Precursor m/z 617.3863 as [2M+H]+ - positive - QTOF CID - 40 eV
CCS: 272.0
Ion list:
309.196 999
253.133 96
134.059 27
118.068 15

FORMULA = C20H24N2O
GROUPS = amide, primary amine, benzene ring
SMILES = O=C(c1ccc(CN)cc1)N1CCc2cc(C(C)(C)C)ccc21
NAME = 1-[4-(5-tert-butyl-2,3-dihydro-1H-indole-1-carbonyl)phenyl]methanamine
